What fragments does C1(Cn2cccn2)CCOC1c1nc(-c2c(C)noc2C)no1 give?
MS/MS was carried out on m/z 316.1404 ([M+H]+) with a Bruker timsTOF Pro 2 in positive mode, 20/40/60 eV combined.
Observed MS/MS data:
(83.0501 | 100) [C5H7O+]
(316.1412 | 45) [C15H18N5O3+]
(151.0875 | 39) [C8H11N2O+]
(150.0670 | 9) [C7H8N3O+]
(179.0825 | 7)
(248.1041 | 6) [C12H14N3O3+]
(121.0770 | 5) [C7H9N2+]
(107.0612 | 3) [C6H7N2+]
(126.0554 | 3)
